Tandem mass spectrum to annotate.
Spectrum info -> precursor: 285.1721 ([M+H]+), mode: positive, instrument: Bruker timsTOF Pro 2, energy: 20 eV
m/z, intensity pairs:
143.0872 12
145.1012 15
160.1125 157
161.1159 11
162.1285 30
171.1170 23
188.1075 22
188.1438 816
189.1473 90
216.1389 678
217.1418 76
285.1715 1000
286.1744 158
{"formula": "C16H20N4O", "smiles": "CC(C(=O)N1CCC(Cc2ccccc2)C1)n1cncn1"}
